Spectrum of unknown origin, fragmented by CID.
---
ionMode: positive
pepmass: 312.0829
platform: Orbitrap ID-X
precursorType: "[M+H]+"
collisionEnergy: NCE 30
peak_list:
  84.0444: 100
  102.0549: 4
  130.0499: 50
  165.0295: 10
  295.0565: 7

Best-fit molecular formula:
C12H13N3O7
Elucidated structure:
NC(CCC(=O)Nc1ccc([N+](=O)[O-])c(C(=O)O)c1)C(=O)O
